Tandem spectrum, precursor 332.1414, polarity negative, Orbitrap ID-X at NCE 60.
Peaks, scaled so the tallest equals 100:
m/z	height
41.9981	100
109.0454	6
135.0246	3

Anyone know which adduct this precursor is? [M-H]-
Neutral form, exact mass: 333.1489
Molecular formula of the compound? C17H20FN3O3
Exercise: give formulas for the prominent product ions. 109.0454 C7H6F-; 41.9981 CNO-
Putative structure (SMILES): Cc1noc(C2CC(O)C(CNC(=O)Cc3ccc(F)cc3)C2)n1
